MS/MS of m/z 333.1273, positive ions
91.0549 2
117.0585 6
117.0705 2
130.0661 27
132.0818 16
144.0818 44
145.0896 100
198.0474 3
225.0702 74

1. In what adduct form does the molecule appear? [M+H]+
2. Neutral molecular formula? C17H20N2O3S
3. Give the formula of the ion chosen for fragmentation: C17H21N2O3S+
4. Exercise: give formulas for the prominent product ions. 225.0702 C10H13N2O2S+; 145.0896 C10H11N+; 144.0818 C10H10N+; 132.0818 C9H10N+; 130.0661 C9H8N+
5. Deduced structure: c1ccc(C)cc1OCCN1CCc2cc(S(N)(=O)=O)ccc21
6. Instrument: Bruker timsTOF Pro 2
7. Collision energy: 40 eV
8. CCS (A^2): 186.9
